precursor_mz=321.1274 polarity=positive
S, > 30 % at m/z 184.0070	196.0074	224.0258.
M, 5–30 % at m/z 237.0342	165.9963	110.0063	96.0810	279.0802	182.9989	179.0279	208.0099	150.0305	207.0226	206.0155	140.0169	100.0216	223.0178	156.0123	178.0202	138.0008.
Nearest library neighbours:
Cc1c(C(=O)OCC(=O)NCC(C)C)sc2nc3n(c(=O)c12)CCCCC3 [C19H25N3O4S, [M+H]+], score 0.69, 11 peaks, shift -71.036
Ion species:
[M+H]+
What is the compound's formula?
C16H20N2O3S
Annotated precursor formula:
C16H21N2O3S+
What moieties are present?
ester; thiophene; pyrimidine
Enter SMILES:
Cc1c(C(=O)OC(C)C)sc2nc3n(c(=O)c12)CCCCC3
MS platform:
Bruker timsTOF Pro 2
Collision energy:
60 eV
CCS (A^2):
178.0
